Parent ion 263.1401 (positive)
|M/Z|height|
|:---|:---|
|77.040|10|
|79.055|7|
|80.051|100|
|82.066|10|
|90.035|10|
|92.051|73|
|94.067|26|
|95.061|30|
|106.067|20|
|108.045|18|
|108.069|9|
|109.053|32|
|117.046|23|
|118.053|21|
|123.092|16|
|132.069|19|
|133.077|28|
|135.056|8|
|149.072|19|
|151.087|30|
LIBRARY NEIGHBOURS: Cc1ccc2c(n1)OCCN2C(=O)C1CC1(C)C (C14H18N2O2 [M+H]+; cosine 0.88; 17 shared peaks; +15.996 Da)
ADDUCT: [M+H]+
NEUTRAL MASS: 262.1317
FORMULA: C14H18N2O3
FRAGMENTS: 151.087 C8H11N2O+; 109.053 C6H7NO+; 95.061 C5H7N2+; 92.051 C6H6N+; 80.051 C5H6N+
RDBE: 7
SMILES: Cc1ccc2c(n1)OCCN2C(=O)C1CCOCC1
INSTRUMENT: Bruker timsTOF Pro 2
COLLISION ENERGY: 60 eV
